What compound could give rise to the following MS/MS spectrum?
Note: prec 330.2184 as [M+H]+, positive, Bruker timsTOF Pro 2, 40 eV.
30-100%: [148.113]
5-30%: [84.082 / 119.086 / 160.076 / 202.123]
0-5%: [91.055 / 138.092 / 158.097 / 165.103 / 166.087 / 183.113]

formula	C19H27N3O2
name	4-(3-aminopiperidine-1-carbonyl)-1-(2,4,6-trimethylphenyl)pyrrolidin-2-one
smiles	Cc1cc(C)c(N2CC(C(=O)N3CCCC(N)C3)CC2=O)c(C)c1
